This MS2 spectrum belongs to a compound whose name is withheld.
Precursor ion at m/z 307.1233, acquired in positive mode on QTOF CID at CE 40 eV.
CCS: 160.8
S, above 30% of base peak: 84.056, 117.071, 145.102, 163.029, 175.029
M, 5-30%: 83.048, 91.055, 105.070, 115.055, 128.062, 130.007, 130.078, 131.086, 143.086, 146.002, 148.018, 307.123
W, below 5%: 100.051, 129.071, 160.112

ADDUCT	[M+H]+
FORMULA	C14H18N4O2S
SMILES	c1cccc(C2(C)CCN(S(=O)(=O)c3nncn3C)C2)c1
